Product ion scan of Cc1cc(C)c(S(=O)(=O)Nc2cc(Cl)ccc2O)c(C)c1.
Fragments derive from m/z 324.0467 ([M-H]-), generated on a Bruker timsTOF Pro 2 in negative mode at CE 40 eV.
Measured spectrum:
63.9635 11 O2S-
119.0867 100 C9H11-
183.0487 46 C9H11O2S-
CCS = 169.2
